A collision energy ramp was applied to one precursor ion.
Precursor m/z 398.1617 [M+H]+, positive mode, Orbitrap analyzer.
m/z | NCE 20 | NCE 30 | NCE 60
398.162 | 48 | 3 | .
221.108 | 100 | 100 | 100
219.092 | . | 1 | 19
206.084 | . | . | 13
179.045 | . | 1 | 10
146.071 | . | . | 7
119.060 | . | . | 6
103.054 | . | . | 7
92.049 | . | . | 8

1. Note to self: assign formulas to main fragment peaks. 221.108 C15H13N2+; 219.092 C15H11N2+
2. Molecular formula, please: C23H19N5O2
3. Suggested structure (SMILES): O=C(NC(Cc1ccccc1)c1nc2ccccc2[nH]1)c1cc(-c2ccco2)[nH]n1
